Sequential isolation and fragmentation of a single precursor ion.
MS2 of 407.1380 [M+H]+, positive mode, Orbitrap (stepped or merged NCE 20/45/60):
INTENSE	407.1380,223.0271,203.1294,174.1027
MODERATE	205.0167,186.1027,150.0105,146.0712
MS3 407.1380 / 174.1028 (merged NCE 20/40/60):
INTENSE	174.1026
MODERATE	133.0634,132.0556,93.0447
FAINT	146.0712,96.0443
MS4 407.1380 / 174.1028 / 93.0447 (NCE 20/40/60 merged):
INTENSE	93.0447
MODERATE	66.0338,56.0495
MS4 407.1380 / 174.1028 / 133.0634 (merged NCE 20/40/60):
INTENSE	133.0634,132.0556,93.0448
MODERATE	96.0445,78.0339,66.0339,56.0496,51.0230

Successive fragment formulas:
C21H20ClN6O+, minus C11H8ClN3O gives C10H12N3+, minus C3H5 gives C7H7N3+
Formula: C21H19ClN6O
Smiles: O=C(c1cc(-c2ccc(Cl)cc2)n[nH]1)N1CCCC(c2nnc3ccccn23)C1
